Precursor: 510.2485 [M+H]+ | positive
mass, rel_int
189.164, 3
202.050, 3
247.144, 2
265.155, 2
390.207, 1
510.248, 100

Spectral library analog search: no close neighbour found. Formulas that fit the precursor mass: C29H35NO7 (-0.3 ppm), C30H36FNO3S (+2.4 ppm), C17H39Cl2F2N9S (+3.5 ppm), C25H37ClFN5OS (+4.1 ppm); 116 CHNOPSFCl formulas within 5 ppm. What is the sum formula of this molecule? C29H35NO7. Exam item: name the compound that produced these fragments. Pyripyropene O. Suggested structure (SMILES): CC(=O)OCC1(C)C(OC(C)=O)CCC2(C)C3Cc4c(cc(-c5cccnc5)oc4=O)OC3(C)CCC12. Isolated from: Aspergillus fumigatus. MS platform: Orbitrap ID-X. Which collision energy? NCE 20%.
